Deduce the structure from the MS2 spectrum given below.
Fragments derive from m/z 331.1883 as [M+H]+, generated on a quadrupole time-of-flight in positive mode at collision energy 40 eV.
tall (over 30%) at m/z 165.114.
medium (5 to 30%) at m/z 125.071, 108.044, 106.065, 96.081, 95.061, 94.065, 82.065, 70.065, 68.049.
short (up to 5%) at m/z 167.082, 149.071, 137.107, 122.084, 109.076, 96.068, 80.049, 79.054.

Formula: C16H22N6O2
Groups: amide; tertiary amine; pyridine; pyrrolidine
Smiles: CC(=O)NCc1cc(OC2CCN(Cc3cn(C)nn3)C2)ccn1
